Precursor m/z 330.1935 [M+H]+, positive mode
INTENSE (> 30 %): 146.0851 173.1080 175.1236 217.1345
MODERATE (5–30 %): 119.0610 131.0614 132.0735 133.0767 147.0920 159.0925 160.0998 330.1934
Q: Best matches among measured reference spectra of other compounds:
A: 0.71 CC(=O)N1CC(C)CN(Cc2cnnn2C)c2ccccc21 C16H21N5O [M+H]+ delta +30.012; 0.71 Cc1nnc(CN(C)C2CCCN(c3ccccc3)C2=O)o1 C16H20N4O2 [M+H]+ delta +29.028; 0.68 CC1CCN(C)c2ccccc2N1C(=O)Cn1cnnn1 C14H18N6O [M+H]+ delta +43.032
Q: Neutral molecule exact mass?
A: 329.1852
Q: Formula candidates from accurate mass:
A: C12H26F3N5S (+0.4 ppm), C15H28N3O3P (-1.8 ppm), C17H23N5O2 (+3.2 ppm), C14H27N5O2S (-7.1 ppm); 25 CHNOPSFCl formulas within 10 ppm
Q: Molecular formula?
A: C17H23N5O2
Q: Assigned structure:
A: CN(C)c1noc(CN2CC(C)CN(C(C)=O)c3ccccc32)n1
Q: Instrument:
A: Bruker timsTOF Pro 2
Q: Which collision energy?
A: stepped 20/40/60 eV
Q: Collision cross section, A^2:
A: 171.9
